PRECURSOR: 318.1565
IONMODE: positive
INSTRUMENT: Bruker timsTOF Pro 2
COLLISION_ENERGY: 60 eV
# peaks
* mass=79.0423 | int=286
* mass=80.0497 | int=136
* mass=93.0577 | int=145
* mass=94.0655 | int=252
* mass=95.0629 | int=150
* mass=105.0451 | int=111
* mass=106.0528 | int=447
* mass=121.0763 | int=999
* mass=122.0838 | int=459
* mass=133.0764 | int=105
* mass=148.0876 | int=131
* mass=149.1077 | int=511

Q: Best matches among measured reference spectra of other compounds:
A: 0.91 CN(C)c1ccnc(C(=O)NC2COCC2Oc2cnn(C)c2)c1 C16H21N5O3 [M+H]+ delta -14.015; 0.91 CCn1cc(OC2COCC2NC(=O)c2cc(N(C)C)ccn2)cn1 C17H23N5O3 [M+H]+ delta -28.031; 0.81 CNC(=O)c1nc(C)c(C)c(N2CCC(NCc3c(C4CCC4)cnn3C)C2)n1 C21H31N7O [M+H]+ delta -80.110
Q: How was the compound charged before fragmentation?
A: [M+H]+
Q: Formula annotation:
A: C15H19N5O3
Q: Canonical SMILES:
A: O1CC(NC(=O)c2cc(N(C)C)ccn2)C(Oc2cn[nH]c2)C1
